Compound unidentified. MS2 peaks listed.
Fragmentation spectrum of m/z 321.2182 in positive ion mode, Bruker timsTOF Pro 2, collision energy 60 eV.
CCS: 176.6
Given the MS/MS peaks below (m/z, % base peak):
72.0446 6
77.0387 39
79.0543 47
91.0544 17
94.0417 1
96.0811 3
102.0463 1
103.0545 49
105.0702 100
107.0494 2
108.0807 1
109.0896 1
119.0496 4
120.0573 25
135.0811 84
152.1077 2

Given [M+H]+, one obtains M = 321.2182 - 1.0073 = 320.2109 Da.
Taking C18H28N2O3 from the 15 candidates at 10 ppm (+2.9 ppm error, RDBE 6).
Fragment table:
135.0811 C9H11O+, loss of C9H18N2O2
105.0702 C8H9+, loss of C10H20N2O3
103.0545 C8H7+, loss of C10H22N2O3
79.0543 C6H7+, loss of C12H22N2O3
77.0387 C6H5+, loss of C12H24N2O3; phenyl
Our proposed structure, COc1ccc(CCN2CCCC(O)(CC(=O)N(C)C)C2)cc1, matches the formula C18H28N2O3.
